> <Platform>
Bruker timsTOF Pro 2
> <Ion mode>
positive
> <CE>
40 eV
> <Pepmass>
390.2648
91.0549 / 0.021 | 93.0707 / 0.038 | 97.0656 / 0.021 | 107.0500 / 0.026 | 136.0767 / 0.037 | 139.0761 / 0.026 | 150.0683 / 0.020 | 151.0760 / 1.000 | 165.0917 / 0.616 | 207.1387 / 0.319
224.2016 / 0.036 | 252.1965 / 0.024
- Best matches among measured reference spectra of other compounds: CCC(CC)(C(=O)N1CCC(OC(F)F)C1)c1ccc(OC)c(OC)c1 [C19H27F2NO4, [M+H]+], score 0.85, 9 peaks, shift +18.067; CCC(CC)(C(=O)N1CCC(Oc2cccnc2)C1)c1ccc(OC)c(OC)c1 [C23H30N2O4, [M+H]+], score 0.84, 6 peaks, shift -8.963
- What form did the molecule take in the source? [M+H]+
- Candidate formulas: C16H32F5N5 (-0.7 ppm), C23H35NO4 (+2.4 ppm), C21H37F2NOS (+2.9 ppm), C16H32FN7O3 (+6.3 ppm), C14H34F3N7S (+6.9 ppm); 25 CHNOPSFCl formulas within 10 ppm
- Elemental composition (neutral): C23H35NO4
- Identify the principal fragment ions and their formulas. 224.2016 C14H26NO+; 207.1387 C13H19O2+; 165.0917 C10H13O2+; 151.0760 C9H11O2+; 136.0767 C8H10NO+; 93.0707 C7H9+
- Structure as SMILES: CCOC1CC2(CCN(C(=O)C(CC)(CC)c3ccc(OC)c(OC)c3)C2)C1
